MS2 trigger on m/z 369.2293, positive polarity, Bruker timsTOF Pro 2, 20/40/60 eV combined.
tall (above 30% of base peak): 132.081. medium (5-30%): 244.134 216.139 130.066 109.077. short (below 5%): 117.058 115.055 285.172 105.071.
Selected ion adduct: [M+H]+. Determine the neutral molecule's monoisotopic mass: 368.2212. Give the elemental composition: C21H28N4O2. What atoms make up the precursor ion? C21H29N4O2+. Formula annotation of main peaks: 244.134 C15H18NO2+, 216.139 C14H18NO+, 132.081 C9H10N+. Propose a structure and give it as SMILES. Cc1cc(CNC(=O)C2Cc3ccccc3CN2C(=O)CC(C)C)n(C)n1. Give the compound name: N-[(1,3-dimethyl-1H-pyrazol-5-yl)methyl]-2-(3-methylbutanoyl)-1,2,3,4-tetrahydroisoquinoline-3-carboxamide.
